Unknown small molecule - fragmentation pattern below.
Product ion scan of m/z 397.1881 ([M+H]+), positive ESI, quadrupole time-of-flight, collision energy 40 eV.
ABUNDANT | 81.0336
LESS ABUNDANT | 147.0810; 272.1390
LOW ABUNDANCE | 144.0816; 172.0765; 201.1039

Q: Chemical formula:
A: C21H24N4O4
Q: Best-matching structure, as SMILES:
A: c1coc(CNC(=O)Cn2nc(C3OCCC3c3ccccc3)n(CC)c2=O)c1
